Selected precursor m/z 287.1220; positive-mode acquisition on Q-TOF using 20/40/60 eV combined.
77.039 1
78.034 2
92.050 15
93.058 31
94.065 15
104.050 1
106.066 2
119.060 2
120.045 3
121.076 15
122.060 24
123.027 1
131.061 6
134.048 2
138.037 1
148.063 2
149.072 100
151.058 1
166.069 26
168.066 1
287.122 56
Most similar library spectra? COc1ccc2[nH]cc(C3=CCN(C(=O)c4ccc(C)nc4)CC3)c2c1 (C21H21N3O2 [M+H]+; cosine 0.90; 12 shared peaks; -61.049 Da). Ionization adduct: [M+H]+. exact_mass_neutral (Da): 286.1140. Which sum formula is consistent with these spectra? C16H18N2OS. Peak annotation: 166.069 C9H12NS+; 149.072 C8H9N2O+; 131.061 C8H7N2+; 122.060 C7H8NO+; 121.076 C7H9N2+; 94.065 C6H8N+; 93.058 C6H7N+; 92.050 C6H6N+. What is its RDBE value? 9. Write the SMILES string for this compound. CCC1c2ccsc2CCN1C(=O)c1ccc(C)nc1.
